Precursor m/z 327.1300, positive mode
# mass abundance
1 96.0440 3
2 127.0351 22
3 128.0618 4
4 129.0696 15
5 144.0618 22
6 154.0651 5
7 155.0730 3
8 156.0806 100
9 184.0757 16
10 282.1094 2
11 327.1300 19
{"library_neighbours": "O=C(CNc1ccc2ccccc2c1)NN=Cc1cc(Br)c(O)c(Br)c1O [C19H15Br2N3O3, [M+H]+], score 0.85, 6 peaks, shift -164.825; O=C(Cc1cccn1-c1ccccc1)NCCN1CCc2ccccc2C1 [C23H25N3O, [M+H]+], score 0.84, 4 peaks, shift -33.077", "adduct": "[M+H]+", "neutral_mass": "326.1231", "formula": "C19H16F2N2O", "smiles": "O=C(Cc1cccn1-c1ccccc1)NCc1cc(F)ccc1F", "name": "N-[(2,5-DIFLUOROPHENYL)METHYL]-2-(1-PHENYL-1H-PYRROL-2-YL)ACETAMIDE", "instrument": "Orbitrap ID-X", "collision_energy": "stepped or merged NCE 20/30/60"}
